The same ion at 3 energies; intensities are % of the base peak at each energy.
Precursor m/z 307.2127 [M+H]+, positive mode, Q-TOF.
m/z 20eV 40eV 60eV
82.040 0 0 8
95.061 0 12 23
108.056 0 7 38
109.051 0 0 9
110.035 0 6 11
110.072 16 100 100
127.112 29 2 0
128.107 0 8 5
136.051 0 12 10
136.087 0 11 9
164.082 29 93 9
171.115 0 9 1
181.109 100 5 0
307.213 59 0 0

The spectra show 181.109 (C8H13N4O+) as the strongest signal at low energy, with 110.072 (C5H8N3+) taking its place at high energy.
FORMULA	C16H26N4O2
SMILES	CC(CC1CCOCC1)NC1CCN(c2cnn(C)c2)C1=O
